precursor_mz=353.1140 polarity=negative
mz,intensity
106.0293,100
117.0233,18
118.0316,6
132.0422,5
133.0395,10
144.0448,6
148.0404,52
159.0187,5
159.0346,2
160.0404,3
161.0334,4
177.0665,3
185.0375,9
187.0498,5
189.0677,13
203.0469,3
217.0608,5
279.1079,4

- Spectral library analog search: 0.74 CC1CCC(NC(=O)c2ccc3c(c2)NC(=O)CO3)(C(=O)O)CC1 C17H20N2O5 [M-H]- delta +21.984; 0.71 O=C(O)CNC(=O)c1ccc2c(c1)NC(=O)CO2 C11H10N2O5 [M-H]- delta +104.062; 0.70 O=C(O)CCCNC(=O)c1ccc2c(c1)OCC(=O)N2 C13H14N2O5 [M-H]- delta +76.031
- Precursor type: [M-H]-
- Determine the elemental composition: C19H18N2O5
- Assign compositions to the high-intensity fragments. 148.0404 C8H6NO2-, 117.0233 C7H3NO-, 106.0293 C6H4NO-
- To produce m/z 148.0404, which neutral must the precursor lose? C11H11NO3
- SMILES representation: O=C(O)CN(CCc1ccccc1)C(=O)c1ccc2c(c1)NC(=O)CO2
- Instrument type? Bruker timsTOF Pro 2
- Collision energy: 60 eV
- Collision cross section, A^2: 192.9
